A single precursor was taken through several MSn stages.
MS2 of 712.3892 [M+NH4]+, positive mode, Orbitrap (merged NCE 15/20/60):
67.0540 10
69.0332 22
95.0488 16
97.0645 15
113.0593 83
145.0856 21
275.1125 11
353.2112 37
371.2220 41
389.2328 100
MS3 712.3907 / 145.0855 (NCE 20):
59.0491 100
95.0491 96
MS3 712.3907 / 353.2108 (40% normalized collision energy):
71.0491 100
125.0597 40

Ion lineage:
C36H58NO13+, minus C29H45NO10 gives C7H13O3+
C36H58NO13+, minus C13H29NO10 gives C23H29O3+
formula	C36H54O13
np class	Terpenoids; Steroids; Cardenolides
smiles	C1(C)OC(OC2CCC3(C=O)C(CCC4C3CCC3(C)C(C5=CC(=O)OC5)CCC43O)C2)CC(OC)C1OC1OC(CO)C(O)C(O)C1O
name	Boivinide c
